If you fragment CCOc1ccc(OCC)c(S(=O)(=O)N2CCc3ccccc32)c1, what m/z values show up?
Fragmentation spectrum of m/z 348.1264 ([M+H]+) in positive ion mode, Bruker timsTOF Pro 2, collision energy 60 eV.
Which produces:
MZ,I(rel),Annotation
91.0545,0.09,C7H7+
118.0655,1.00,C8H8N+
119.0731,0.49,C8H9N+
